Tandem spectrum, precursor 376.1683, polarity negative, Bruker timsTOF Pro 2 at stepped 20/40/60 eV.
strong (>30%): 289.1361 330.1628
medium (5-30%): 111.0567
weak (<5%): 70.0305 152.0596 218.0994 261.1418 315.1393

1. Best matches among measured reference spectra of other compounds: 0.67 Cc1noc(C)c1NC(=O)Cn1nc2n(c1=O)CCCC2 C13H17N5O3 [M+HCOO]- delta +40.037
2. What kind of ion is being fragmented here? [M+HCOO]-
3. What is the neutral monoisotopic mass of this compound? 331.1696
4. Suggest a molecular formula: C18H22FN3O2
5. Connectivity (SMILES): Cc1noc(C)c1NC(=O)NC1(C(C)(C)c2ccc(F)cc2)CC1
